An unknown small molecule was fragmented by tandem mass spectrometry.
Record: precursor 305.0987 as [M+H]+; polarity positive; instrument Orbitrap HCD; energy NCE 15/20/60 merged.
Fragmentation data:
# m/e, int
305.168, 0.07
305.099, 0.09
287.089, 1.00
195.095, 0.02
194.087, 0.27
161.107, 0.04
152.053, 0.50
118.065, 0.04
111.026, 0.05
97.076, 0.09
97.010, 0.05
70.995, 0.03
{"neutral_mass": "304.0915", "precursor_ion": "C12H21N2O3S2+", "fragments": "287.089 C12H19N2O2S2+; 194.087 C10H14N2S+; 152.053 C8H10NS+; 111.026 C6H7S+; 97.076 C5H9N2+; 97.010 C5H5S+", "neutral_losses": "H2O (water) to 287.089", "formula": "C12H20N2O3S2", "rdbe": "4", "groups": "alcohol; tertiary amine; sulfonamide; piperazine; thiophene", "smiles": "CCS(=O)(=O)N1CCN(CC(O)c2cccs2)CC1"}
